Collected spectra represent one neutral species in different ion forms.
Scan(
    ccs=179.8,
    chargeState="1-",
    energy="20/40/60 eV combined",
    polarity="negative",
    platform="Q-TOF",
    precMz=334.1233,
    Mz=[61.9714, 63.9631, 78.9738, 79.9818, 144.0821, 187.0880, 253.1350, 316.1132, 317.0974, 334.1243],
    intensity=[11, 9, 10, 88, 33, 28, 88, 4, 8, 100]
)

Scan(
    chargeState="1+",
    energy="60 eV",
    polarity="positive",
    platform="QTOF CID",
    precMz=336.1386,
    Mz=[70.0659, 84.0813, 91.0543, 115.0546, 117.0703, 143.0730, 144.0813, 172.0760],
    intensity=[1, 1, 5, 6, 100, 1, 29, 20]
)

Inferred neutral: 335.1306 from 334.1233 as [M-H]-, 335.1313 from 336.1386 as [M+H]+
Q: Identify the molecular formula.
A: C16H21N3O3S
Q: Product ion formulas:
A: from the [M+H]+ precursor, 172.0760 C11H10NO+; 144.0813 C10H10N+; 115.0546 C9H7+
Q: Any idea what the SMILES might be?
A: Cc1ccc2[nH]c(C(=O)N3CCCC3CS(N)(=O)=O)cc2c1C
